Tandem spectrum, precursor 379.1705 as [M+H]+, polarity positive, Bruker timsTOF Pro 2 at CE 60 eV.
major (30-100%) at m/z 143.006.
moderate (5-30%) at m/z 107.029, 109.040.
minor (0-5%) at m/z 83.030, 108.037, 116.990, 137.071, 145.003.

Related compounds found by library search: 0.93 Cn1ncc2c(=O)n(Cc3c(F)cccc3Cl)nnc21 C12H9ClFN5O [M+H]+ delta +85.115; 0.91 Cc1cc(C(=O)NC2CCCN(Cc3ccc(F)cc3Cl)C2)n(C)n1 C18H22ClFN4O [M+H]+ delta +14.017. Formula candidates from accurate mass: C19H24ClFN4O (+2.5 ppm), C18H28ClFO5 (+6.1 ppm), C19H29ClF2OS (+9.7 ppm); 96 CHNOPSFCl formulas within 10 ppm. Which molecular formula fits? C19H24ClFN4O. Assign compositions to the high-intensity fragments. 143.006 C7H5ClF+; 109.040 C5H5N2O+; 107.029 C7H4F+. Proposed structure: CCn1nc(C)cc1C(=O)NC1CCN(Cc2c(F)cccc2Cl)CC1. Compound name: N-{1-[(2-chloro-6-fluorophenyl)methyl]piperidin-4-yl}-1-ethyl-3-methyl-1H-pyrazole-5-carboxamide.
